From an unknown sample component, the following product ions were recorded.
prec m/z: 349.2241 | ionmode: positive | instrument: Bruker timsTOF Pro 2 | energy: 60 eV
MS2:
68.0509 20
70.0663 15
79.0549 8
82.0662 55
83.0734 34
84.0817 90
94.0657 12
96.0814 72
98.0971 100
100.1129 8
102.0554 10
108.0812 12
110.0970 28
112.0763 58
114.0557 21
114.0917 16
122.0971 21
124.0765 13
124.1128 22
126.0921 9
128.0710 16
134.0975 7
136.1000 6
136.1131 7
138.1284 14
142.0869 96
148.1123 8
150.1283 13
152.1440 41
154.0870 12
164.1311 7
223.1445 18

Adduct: [M+H]+
Neutral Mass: 348.2161
Diagnostic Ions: 84.0817 = tetrahydropyridinium (piperidine type)
Formula: C18H28N4O3
Rdbe: 7
Smiles: Cc1cc(C)n(C2CCCN(C3CCCCN(CC(=O)O)C3=O)C2)n1
